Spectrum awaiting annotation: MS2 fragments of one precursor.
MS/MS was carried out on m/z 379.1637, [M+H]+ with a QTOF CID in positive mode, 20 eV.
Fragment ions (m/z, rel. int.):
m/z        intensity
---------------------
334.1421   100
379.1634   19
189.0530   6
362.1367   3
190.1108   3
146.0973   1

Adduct [M+H]+ -> M = 379.1637 - 1.0073 = 378.1564 Da
The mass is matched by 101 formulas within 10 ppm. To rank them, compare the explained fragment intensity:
C15H19FN8O3 0.0 ppm, 100%
C11H24F2N4O8 +0.5 ppm, 100%
C17H22F4N2O3 -0.6 ppm, 100%
C20H21F3N2O2 +2.4 ppm, 100%
C18H18N8O2 +3.0 ppm, 100%
On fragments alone C20H21F3N2O2 and C18H18N8O2 are a draw. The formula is C20H21F3N2O2 (+2.4 ppm, RDBE 10).
Assigned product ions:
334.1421 C19H19F3NO+, loss of formamide (or NH3 + CO) (CH3NO)
189.0530 C9H8F3O+, loss of C11H14N2O
Which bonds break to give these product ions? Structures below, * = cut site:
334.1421 *C1CC(C)N(Cc2cccc(OCC(F)(F)F)c2)c2ccccc21
189.0530 *Cc1cccc(OCC(F)(F)F)c1
This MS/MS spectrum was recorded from CC1CC(C(N)=O)c2ccccc2N1Cc1cccc(OCC(F)(F)F)c1, which has the formula C20H21F3N2O2.
